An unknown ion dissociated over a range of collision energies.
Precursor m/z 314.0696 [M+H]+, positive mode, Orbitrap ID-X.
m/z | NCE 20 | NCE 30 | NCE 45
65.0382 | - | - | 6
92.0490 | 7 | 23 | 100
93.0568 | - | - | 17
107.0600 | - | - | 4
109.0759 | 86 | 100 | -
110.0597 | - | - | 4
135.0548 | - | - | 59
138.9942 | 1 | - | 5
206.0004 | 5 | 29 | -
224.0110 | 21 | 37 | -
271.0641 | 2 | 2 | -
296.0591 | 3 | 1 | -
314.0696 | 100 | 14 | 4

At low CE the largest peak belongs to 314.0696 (C16H13ClN3O2+); by high CE, 92.0490 (C6H6N+) is largest.
Question: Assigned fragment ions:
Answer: 206.0004 C10H5ClNO2+; 135.0548 C7H7N2O+; 109.0759 C6H9N2+; 93.0568 C6H7N+; 92.0490 C6H6N+
Question: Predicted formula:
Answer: C16H12ClN3O2
Question: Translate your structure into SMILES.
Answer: O=C(NCc1cccnc1)c1c[nH]c2ccc(Cl)cc2c1=O
